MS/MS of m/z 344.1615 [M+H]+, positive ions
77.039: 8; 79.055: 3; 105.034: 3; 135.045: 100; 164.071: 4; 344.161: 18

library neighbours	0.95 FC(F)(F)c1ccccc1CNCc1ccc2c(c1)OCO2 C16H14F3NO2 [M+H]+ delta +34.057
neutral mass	343.1532
formula	C18H21N3O4
fragments	164.071 C9H10NO2+; 135.045 C8H7O2+; 105.034 C7H5O+; 77.039 C6H5+
diagnostic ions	135.045 = methylenedioxybenzyl or methoxybenzoyl, 77.039 = phenyl
smiles	c1c(CN(C)C(=O)C2CCCOC2c2cn[nH]c2)ccc2c1OCO2
instrument	Bruker timsTOF Pro 2
collision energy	stepped 20/40/60 eV
ccs	175.7
